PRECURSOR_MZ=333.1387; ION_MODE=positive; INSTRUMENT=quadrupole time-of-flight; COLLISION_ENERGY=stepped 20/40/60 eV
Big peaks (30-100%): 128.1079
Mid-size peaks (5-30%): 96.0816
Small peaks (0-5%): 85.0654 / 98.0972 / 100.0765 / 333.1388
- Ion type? [M+H]+
- Provide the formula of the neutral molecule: C16H20N4O2S
- Predicted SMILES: COC1CCCN(Cc2nnc(C(=O)Nc3ccccc3)s2)C1
